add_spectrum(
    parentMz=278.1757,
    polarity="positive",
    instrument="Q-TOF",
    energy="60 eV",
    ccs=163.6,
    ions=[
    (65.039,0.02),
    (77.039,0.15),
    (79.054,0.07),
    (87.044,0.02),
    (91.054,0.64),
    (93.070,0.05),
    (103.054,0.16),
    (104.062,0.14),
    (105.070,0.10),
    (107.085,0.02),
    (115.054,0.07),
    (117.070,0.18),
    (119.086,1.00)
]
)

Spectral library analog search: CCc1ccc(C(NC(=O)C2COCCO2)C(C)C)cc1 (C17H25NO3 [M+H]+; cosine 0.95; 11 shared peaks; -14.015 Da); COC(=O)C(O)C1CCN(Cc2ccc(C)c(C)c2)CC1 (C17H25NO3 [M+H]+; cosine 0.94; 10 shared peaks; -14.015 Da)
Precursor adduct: [M+H]+
So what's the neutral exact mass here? 277.1678
Possible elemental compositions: C9H23N7OS (-0.2 ppm), C13H24FNO4 (-1.9 ppm), C16H23NO3 (+2.3 ppm), C11H24ClN5O (+5.4 ppm), C13H27NO3S (-9.9 ppm); 9 CHNOPSFCl formulas within 10 ppm
Anyone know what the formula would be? C16H23NO3
Double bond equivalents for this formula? 6
Name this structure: N-[1-(3,5-dimethylphenyl)propan-2-yl]-1,4-dioxane-2-carboxamide
Which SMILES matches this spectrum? Cc1cc(C)cc(CC(C)NC(=O)C2COCCO2)c1
